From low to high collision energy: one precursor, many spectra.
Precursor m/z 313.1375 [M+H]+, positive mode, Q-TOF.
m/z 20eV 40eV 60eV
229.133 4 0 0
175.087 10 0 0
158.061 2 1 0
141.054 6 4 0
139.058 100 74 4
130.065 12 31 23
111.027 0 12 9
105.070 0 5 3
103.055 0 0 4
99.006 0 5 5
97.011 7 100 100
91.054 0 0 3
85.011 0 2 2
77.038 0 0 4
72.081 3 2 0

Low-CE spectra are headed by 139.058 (C8H11S+); high-CE spectra are headed by 97.011 (C5H5S+).
Note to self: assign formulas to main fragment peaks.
175.087 C10H11N2O+, 139.058 C8H11S+, 130.065 C9H8N+, 97.011 C5H5S+
Best-fit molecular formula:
C18H20N2OS
Predicted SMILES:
c1cccc2[nH]cc(CC(=O)NC(c3cccs3)C(C)C)c12
